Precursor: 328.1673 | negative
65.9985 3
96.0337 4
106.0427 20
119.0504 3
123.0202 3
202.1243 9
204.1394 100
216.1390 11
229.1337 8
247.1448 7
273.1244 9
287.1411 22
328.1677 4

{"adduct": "[M-H]-", "formula": "C18H23N3O3", "precursor_ion": "C18H22N3O3-", "fragments": "287.1411 C16H19N2O3-, 247.1448 C14H19N2O2-, 229.1337 C14H17N2O-, 216.1390 C14H18NO-, 204.1394 C13H18NO-, 202.1243 C13H16NO-, 106.0427 C5H4N3-, 96.0337 C4H4N2O-", "smiles": "Cc1cc(NC(=O)N2CCC(CCc3ccc(O)cc3)CC2)on1", "name": "4-[2-(4-hydroxyphenyl)ethyl]-N-(3-methyl-1,2-oxazol-5-yl)piperidine-1-carboxamide", "instrument": "Bruker timsTOF Pro 2", "collision_energy": "40 eV", "ccs": "173.5"}
